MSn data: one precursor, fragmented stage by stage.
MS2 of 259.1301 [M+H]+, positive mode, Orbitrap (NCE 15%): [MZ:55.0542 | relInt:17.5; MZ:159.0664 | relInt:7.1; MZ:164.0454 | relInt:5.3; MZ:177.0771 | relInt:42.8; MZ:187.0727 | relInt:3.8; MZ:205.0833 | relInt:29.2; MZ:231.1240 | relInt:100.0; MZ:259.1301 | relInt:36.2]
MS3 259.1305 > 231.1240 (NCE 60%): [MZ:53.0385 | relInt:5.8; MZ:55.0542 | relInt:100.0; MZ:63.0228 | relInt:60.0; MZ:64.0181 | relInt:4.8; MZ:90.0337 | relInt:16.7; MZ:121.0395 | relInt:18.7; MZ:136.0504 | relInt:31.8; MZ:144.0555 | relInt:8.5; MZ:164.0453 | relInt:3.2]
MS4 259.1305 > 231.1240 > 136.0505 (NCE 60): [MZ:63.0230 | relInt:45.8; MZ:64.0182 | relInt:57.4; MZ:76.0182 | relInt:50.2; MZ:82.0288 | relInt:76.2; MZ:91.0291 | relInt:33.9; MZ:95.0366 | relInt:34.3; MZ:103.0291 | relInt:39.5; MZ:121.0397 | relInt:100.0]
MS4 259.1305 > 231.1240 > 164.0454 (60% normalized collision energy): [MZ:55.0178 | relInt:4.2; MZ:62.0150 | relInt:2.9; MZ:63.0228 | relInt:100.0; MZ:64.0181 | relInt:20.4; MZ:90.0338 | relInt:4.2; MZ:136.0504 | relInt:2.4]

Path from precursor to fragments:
C12H15N6O+ -(N2)-> C12H15N4O+
1. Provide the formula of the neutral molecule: C12H14N6O
2. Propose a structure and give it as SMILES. CN(C(=O)c1ccc(-c2nn[nH]n2)cn1)C1CCC1
